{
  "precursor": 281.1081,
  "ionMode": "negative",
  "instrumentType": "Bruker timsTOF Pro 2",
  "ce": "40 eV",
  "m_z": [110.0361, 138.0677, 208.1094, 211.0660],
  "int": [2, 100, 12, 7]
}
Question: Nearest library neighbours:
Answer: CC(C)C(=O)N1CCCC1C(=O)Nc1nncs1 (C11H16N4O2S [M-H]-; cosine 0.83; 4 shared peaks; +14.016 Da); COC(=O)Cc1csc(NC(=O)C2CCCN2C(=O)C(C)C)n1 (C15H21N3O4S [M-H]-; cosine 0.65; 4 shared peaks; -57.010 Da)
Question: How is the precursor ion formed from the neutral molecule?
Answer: [M-H]-
Question: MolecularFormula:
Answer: C12H18N4O2S
Question: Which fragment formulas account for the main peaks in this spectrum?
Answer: 211.0660 C8H11N4OS-
Question: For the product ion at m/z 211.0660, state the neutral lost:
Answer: C4H6O
Question: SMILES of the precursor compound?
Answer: CCCC(=O)N1CCCC1C(=O)Nc1nc(C)ns1
